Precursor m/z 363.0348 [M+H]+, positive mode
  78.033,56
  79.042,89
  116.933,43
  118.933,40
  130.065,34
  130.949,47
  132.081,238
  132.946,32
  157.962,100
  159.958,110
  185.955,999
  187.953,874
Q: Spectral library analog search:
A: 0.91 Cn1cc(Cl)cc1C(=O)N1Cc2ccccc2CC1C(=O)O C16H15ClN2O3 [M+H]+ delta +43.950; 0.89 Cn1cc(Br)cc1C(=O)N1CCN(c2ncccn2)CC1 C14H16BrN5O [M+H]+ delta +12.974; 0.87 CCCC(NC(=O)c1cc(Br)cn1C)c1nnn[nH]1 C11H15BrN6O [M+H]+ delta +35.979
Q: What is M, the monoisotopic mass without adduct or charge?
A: 362.0266
Q: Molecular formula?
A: C16H15BrN2O3
Q: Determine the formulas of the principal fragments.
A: 185.955 C6H5BrNO+, 157.962 C5H5BrN+, 132.081 C9H10N+, 79.042 C5H5N+, 78.033 C5H4N+
Q: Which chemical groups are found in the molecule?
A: carboxylic acid; amide; benzene ring; aryl bromide
Q: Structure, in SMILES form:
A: Cn1cc(Br)cc1C(=O)N1Cc2ccccc2CC1C(=O)O
Q: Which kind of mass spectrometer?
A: Bruker timsTOF Pro 2
Q: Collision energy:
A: stepped 20/40/60 eV
Q: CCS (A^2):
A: 172.1
